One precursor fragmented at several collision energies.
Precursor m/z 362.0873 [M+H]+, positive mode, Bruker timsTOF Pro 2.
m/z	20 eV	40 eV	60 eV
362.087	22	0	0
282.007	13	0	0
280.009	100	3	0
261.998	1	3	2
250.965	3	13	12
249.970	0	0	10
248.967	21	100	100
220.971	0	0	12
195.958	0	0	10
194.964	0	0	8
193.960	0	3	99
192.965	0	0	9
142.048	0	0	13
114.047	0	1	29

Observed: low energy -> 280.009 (C11H11BrN3O+) base peak; high energy -> 248.967 (C10H6BrN2O+) base peak.
Fragments: 280.009 C11H11BrN3O+; 248.967 C10H6BrN2O+; 220.971 C9H6BrN2+
Formula: C17H20BrN3O
Smiles: CN(C(=O)c1cc(-c2ccc(Br)cc2)[nH]n1)C1CCCCC1
